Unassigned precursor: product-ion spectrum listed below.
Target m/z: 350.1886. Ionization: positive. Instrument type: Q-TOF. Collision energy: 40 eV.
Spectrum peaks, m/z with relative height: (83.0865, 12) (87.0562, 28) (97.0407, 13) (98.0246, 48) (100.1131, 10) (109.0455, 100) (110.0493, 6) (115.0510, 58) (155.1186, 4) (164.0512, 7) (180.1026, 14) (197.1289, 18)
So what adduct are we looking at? [M+H]+
What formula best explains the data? C18H24FN3O3
Proposed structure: NC(=O)CC(NC(=O)Cc1cccc(F)c1)C(=O)NC1CCCCC1
